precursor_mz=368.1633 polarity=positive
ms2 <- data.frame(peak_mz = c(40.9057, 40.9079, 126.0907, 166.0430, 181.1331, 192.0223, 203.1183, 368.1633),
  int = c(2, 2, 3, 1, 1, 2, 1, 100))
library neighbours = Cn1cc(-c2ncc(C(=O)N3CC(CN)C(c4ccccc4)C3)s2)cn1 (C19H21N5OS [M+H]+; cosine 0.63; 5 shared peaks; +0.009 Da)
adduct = [M+H]+
candidate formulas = C10H19F6N7O (+1.4 ppm), C17H25N3O4S (-1.5 ppm), C17H28ClF2NOS (+3.3 ppm), C8H24F3N9S2 (+3.3 ppm), C25H21NO2 (-3.3 ppm); 36 CHNOPSFCl formulas within 5 ppm
formula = C17H25N3O4S
rdbe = 7
groups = methoxy; sulfonamide; urea; benzene ring; piperidine
smiles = COc1ccc(S(=O)(=O)N2CC(NC(=O)N3CCC(C)CC3)C2)cc1
instrument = Orbitrap ID-X
collision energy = NCE 20
